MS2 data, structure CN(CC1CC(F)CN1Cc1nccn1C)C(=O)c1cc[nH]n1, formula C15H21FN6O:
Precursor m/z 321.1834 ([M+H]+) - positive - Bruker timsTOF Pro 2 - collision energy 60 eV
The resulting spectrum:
LARGE (over 30%): 95.0611. MEDIUM (5 to 30%): 94.0659 95.0247 [C4H3N2O+] 114.0719 [C6H9FN+]. SMALL (up to 5%): 96.0818 [C6H10N+] 102.0718 [C5H9FN+] 108.0561 [C5H6N3+].
CCS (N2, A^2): 169.1
